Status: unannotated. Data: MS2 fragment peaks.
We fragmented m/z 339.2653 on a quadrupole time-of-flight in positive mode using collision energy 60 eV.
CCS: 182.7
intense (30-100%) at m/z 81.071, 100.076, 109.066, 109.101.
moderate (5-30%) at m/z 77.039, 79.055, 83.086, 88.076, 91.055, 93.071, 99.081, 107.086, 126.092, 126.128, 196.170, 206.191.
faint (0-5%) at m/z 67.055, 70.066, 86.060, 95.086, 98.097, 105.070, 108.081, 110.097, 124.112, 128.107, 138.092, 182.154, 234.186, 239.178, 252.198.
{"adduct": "[M+H]+", "formula": "C19H34N2O3", "groups": "amide, alcohol, tertiary amine, morpholine", "smiles": "O=C(NCC1(CN2CCOCC2)CCCCC1)C1(O)CCCCC1", "name": "1-hydroxy-N-({1-[(morpholin-4-yl)methyl]cyclohexyl}methyl)cyclohexane-1-carboxamide"}
